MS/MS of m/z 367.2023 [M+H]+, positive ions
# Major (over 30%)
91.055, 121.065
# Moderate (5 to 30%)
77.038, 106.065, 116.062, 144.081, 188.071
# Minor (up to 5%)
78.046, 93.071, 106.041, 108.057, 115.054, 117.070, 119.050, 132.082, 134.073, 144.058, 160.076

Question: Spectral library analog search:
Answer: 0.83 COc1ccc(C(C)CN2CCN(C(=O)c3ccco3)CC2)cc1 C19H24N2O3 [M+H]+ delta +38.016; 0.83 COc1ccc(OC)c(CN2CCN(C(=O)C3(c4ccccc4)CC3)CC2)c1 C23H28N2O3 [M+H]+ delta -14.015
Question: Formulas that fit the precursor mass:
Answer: C17H29F3N2OS (-0.7 ppm), C22H26N2O3 (+1.9 ppm), C18H30F3O2P (+4.0 ppm), C17H24F2N6O (-8.0 ppm), C10H23F5N8O (+9.6 ppm); 52 CHNOPSFCl formulas within 10 ppm
Question: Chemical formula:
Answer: C22H26N2O3
Question: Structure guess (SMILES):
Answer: CCC(c1cccc(OC)c1)N(C)C(=O)c1ccc2c(c1)CCCC(=O)N2
Question: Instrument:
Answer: Bruker timsTOF Pro 2
Question: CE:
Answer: 60 eV
Question: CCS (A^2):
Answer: 196.2
